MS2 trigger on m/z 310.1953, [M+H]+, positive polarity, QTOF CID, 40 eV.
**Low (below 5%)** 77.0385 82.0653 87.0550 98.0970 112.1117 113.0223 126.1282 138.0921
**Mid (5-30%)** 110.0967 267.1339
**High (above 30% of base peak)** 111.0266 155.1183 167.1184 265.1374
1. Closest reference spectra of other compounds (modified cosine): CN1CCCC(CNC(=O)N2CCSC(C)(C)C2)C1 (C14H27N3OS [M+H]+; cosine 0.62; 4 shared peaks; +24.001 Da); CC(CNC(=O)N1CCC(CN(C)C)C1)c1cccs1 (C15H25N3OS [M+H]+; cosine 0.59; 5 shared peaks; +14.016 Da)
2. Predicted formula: C16H27N3OS
3. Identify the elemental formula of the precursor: C16H28N3OS+
4. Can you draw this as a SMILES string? c1cc(C)c(CNC(=O)CN2CCC(CN(C)C)CC2)s1
